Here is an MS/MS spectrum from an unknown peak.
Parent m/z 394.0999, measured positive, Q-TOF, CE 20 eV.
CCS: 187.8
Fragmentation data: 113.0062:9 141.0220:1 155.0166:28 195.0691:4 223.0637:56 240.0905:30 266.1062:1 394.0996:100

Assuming [M+H]+, what neutral mass results? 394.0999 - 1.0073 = 393.0926 Da.
10 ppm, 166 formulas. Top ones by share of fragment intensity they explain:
C21H13F2N3O3 +0.3 ppm, 100%
C16H19N5O3S2 -0.8 ppm, 100%
C11H11F4N9O3 +1.3 ppm, 100%
C15H15N5O8 +1.4 ppm, 100%
C18H20ClN3O3S +3.1 ppm, 100%
C15H15N5O8 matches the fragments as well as C18H20ClN3O3S; still, the formula is C18H20ClN3O3S (+3.1 ppm, RDBE 10).
Can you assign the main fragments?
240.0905 C11H15ClN3O+, loss of C7H6O2S
223.0637 C11H12ClN2O+, loss of C7H9NO2S
195.0691 C10H12ClN2+, loss of C8H9NO3S
155.0166 C7H7O2S+, loss of C11H14ClN3O
Cleavage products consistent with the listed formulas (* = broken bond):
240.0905 *NC(=O)C1CCN(c2ccc(Cl)cn2)CC1
223.0637 *C(=O)C1CCN(c2ccc(Cl)cn2)CC1
195.0691 *C1CCN(c2ccc(Cl)cn2)CC1
155.0166 *C(CC(=O)O)c1cccs1
The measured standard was 3-{[1-(5-chloropyridin-2-yl)piperidin-4-yl]formamido}-3-(thiophen-2-yl)propanoic acid (C18H20ClN3O3S), SMILES O=C(O)CC(NC(=O)C1CCN(c2ccc(Cl)cn2)CC1)c1cccs1.
